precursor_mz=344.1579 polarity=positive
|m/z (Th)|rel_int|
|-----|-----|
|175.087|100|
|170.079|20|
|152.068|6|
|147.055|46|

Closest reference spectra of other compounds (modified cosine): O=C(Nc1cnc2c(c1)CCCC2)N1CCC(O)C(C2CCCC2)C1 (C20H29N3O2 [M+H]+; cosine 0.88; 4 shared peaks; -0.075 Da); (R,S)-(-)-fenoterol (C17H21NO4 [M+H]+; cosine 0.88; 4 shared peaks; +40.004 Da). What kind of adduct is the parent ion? [M+H]+. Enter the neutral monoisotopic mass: 343.1508. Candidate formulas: C14H17N9O2 (+0.3 ppm), C16H20F3N3O2 (-0.4 ppm), C11H21ClF3N7 (+2.1 ppm), C19H22FN3S (-3.6 ppm), C11H23F2N5O3S (+4.8 ppm); 26 CHNOPSFCl formulas within 5 ppm. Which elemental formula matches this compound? C16H20F3N3O2. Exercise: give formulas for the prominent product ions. 175.087 C10H11N2O+, 170.079 C6H11F3NO+, 147.055 C8H7N2O+. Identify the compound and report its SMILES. O=C(Nc1ccc(C2CCC2)cn1)N1CCC(O)(C(F)(F)F)CC1. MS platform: Orbitrap ID-X. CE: NCE 45%.
